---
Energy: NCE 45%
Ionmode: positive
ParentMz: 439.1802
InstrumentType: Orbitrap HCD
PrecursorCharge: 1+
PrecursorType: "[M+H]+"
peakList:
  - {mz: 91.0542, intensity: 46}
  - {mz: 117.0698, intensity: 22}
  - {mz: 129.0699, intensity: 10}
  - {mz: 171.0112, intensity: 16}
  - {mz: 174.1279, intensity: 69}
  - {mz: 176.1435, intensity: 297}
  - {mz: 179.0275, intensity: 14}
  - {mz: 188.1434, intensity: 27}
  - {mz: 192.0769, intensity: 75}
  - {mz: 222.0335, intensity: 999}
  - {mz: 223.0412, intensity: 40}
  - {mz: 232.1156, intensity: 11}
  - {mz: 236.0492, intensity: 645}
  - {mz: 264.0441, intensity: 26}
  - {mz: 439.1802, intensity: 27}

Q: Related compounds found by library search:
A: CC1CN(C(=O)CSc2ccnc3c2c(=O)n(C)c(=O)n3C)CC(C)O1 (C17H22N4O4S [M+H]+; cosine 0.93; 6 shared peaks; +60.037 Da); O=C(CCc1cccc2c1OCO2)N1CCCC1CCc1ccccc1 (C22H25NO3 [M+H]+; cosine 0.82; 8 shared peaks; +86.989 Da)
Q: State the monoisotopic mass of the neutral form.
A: 438.1726
Q: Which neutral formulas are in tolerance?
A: C23H26N4O3S (+0.8 ppm), C20H24F6N2O2 (-2.9 ppm), C16H29F3O10 (+3.7 ppm); 106 CHNOPSFCl formulas within 5 ppm
Q: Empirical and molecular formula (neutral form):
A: C23H26N4O3S
Q: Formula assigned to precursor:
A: C23H27N4O3S+
Q: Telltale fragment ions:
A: 91.0542 = benzyl/tropylium
Q: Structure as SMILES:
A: Cn1c(=O)c2c(SCC(=O)N3CCC(Cc4ccccc4)CC3)ccnc2n(C)c1=O
